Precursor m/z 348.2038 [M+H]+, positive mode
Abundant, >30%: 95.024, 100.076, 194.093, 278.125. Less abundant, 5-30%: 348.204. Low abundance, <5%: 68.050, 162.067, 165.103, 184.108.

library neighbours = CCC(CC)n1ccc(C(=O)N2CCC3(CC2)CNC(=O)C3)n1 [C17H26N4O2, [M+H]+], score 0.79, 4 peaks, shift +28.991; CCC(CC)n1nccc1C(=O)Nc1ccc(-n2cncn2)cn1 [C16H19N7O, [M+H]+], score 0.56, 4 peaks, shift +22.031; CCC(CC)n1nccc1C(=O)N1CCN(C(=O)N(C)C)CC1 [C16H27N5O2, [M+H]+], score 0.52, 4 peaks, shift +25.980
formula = C17H25N5O3
fragments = 278.125 C12H16N5O3+, 194.093 C9H12N3O2+, 100.076 C5H10NO+, 95.024 C4H3N2O+, 68.050 C4H6N+
smiles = CCC(CC)n1nccc1C(=O)N1CC(OC)CC1c1nc(C)no1
instrument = Bruker timsTOF Pro 2
collision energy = 20/40/60 eV combined
ccs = 179.6
